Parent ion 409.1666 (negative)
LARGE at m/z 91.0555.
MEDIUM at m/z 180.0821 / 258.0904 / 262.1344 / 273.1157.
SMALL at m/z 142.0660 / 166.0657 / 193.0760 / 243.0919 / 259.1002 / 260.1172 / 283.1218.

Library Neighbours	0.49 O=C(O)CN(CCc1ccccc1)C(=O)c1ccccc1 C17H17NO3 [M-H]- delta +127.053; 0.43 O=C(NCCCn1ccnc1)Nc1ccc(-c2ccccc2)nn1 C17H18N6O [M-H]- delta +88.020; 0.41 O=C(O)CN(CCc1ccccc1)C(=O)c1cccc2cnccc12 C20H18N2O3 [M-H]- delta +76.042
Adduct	[M-H]-
Formula	C25H22N4O2
Fragments	273.1157 C17H13N4-, 262.1344 C17H16N3-, 260.1172 C17H14N3-, 258.0904 C18H12NO-, 180.0821 C13H10N-, 142.0660 C10H8N-, 91.0555 C7H7-
Smiles	Cn1cnc(C=C2CN(Cc3ccccc3)Cc3c2nc2ccccc2c3C(=O)O)c1
Name	2-benzyl-4-[(1-methyl-1H-imidazol-4-yl)methylidene]-1H,2H,3H,4H-benzo[b]1,6-naphthyridine-10-carboxylic acid
Instrument	Bruker timsTOF Pro 2
Collision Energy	40 eV
Ccs	209.4
